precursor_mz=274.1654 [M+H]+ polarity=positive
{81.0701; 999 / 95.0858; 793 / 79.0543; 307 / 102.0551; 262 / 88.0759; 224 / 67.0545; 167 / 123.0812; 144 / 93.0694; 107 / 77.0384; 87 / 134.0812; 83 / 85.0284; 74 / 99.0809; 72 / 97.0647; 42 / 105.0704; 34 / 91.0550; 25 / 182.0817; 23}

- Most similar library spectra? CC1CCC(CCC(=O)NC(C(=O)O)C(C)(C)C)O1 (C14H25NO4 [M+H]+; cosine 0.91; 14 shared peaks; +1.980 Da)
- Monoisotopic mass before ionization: 273.1576
- what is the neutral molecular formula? C13H23NO5
- Any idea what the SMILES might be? COCCN(CC(=O)O)C(=O)CCC1CCC(C)O1
- Instrument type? Bruker timsTOF Pro 2
- CE: 40 eV
- Collision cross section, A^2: 160.4
